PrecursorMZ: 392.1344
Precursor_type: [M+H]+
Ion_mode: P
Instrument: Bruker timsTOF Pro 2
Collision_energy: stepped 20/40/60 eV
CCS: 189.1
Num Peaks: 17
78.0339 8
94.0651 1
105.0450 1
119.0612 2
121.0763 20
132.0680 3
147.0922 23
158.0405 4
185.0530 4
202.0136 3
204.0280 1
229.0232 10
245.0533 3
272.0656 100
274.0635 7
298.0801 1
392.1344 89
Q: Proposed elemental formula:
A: C21H18FN5S
Q: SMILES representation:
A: Fc1ccc(-c2csc3ncnc(N4CCN(c5ccccn5)CC4)c23)cc1
